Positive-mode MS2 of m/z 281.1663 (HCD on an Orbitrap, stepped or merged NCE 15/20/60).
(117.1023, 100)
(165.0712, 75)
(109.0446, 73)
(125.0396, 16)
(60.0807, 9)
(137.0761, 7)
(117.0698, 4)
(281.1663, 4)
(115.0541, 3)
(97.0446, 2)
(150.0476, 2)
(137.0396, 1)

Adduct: [M+H]+
Formula: C15H21FN2O2
Diagnostic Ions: 109.0446 = fluorobenzyl
Smiles: CC(C)NC(=O)CNC1CCCOc2ccc(F)cc21
